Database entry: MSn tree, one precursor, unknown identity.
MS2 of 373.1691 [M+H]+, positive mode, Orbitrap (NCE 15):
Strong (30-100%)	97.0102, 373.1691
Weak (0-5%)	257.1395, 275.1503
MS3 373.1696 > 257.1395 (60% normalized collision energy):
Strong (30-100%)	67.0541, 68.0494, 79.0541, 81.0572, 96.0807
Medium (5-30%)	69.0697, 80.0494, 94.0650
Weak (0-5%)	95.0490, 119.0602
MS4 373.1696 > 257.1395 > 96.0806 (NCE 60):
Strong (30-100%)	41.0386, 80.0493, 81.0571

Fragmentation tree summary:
C19H25N4O2S+ -(C5H8OS)-> C14H17N4O+ -(C8H7N3O)-> C6H10N+
Identify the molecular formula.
C19H24N4O2S
Inferred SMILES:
O=C(NCC1CCN(Cc2cccs2)CC1)c1cc(=O)[nH]c(C2CC2)n1
